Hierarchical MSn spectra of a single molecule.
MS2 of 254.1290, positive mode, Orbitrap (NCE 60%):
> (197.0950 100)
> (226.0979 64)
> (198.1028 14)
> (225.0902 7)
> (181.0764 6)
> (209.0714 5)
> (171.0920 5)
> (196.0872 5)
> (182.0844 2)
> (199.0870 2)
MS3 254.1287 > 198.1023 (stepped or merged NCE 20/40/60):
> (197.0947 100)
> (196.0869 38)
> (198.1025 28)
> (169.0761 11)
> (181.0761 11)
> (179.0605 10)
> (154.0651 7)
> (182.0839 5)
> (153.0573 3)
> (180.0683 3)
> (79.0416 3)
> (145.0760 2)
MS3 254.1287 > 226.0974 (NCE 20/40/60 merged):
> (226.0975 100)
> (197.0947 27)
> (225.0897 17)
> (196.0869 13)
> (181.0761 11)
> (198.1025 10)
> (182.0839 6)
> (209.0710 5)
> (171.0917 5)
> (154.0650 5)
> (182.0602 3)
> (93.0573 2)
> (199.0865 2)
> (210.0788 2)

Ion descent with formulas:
C15H16N3O+ -(C3H4O)-> C12H12N3+
C15H16N3O+ -(C2H4)-> C13H12N3O+
Adduct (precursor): [M+H]+
What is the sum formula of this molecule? C15H15N3O
Molecular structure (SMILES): CCOc1ccc2nc3cc(N)ccc3c(N)c2c1
What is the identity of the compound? Ethacridine
